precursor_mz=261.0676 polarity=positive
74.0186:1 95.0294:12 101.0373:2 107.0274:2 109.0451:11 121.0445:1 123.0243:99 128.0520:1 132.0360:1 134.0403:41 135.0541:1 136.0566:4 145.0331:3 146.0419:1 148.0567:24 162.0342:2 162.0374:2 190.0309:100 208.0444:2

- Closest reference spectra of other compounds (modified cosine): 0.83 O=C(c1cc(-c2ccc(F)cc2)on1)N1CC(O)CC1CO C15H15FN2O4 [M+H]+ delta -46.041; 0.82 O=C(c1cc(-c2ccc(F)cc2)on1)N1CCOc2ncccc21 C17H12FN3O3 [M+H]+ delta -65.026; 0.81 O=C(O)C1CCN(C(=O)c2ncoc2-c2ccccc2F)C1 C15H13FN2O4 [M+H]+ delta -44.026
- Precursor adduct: [M+H-H2O]+
- Neutral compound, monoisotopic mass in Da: 278.0703
- Write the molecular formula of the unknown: C13H11FN2O4
- Deduced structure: O=C(O)CCNC(=O)c1cc(-c2ccc(F)cc2)on1
- Instrument: Bruker timsTOF Pro 2
- Energy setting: 40 eV
- Collision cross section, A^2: 162.5
